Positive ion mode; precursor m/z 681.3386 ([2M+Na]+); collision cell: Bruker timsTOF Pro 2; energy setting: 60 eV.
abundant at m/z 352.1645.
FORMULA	C18H23N3O3
